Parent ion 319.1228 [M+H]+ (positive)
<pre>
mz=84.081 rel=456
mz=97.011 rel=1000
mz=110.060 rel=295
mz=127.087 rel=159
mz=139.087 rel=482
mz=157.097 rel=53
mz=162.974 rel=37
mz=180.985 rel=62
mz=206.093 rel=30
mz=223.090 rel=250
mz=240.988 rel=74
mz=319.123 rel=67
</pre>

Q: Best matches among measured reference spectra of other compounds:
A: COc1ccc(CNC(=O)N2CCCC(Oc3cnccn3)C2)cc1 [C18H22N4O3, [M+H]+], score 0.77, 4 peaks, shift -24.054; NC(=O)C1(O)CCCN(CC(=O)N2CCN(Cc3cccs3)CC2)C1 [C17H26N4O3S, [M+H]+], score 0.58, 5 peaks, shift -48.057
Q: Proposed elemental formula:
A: C15H18N4O2S
Q: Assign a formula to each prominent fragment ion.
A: 223.090 C11H15N2OS+; 206.093 C10H12N3O2+; 157.097 C7H13N2O2+; 139.087 C7H11N2O+; 127.087 C6H11N2O+; 110.060 C6H8NO+; 97.011 C5H5S+; 84.081 C5H10N+
Q: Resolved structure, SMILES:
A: O=C(NCc1cccs1)N1CCC(Oc2cnccn2)CC1
Q: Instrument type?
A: Orbitrap ID-X
Q: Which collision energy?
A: 15% (normalized)
